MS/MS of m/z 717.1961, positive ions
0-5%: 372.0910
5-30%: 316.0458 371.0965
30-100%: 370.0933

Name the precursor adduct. [2M+Na]+
Formula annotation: C17H18ClN3O3
Ring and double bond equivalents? 10
Which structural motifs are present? amide; methoxy; benzene ring; aryl chloride
SMILES: COc1ccc(Cl)cc1N(C)C(=O)c1cnc(OCC2CC2)cn1
Which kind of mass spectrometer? Bruker timsTOF Pro 2
Which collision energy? stepped 20/40/60 eV
CCS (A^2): 275.1
